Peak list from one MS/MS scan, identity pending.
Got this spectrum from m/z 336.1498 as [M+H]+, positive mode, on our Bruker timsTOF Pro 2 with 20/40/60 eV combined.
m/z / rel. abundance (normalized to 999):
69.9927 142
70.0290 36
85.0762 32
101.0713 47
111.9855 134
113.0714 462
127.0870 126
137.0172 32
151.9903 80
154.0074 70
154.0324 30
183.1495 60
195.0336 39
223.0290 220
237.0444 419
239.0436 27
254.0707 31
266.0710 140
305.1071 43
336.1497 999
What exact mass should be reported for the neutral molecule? 335.1416. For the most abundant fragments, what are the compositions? 237.0444 C9H9N4O2S+; 223.0290 C8H7N4O2S+; 113.0714 C5H9N2O+. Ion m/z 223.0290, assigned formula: C8H7N4O2S+. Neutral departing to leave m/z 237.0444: C6H13N. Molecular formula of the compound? C15H21N5O2S. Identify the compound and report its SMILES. CN1CCN(C(=O)c2nnc(-c3cscn3)o2)CC1C(C)(C)C.
